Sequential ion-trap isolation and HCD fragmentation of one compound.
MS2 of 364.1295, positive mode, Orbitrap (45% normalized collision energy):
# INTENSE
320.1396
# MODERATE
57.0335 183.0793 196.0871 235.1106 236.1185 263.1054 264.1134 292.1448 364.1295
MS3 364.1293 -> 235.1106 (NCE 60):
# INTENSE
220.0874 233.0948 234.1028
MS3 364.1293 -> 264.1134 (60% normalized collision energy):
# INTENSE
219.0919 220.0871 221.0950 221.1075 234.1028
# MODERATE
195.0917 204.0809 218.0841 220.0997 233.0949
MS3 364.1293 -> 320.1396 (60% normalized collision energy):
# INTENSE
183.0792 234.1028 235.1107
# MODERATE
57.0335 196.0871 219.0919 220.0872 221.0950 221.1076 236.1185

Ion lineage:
C20H18N3O4+ -(C4H4O3)-> C16H14N3O+
C20H18N3O4+ -(CO2)-> C19H18N3O2+
1. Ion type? [M+H]+
2. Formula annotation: C20H17N3O4
3. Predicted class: Camptothecins
4. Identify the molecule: 9-Aminocamptothecin
5. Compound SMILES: CCC1(O)C(=O)OCc2c1cc1n(c2=O)Cc2cc3c(N)cccc3nc2-1
